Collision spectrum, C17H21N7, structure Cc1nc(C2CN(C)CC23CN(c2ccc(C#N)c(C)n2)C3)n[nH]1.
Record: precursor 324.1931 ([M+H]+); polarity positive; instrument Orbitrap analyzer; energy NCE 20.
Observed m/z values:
ABUNDANT at m/z 324.1933 [C17H22N7+].
LESS ABUNDANT at m/z 148.0869 [C8H10N3+] 179.1292 [C9H15N4+] 191.1292 [C10H15N4+] 279.1356 [C15H15N6+] 281.1514 [C15H17N6+].
LOW ABUNDANCE at m/z 44.0495 [C2H6N+] 146.0715 [C8H8N3+] 177.1135 [C9H13N4+].
